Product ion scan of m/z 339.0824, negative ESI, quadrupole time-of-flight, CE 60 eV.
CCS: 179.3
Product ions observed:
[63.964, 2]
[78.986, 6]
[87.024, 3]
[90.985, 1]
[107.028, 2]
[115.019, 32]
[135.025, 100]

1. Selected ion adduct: [M-H]-
2. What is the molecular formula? C15H17FN2O4S
3. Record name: N-[2-(1,1-dioxo-1lambda6-thiomorpholin-4-yl)ethyl]-5-fluoro-1-benzofuran-2-carboxamide
4. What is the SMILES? O=C(NCCN1CCS(=O)(=O)CC1)c1cc2cc(F)ccc2o1
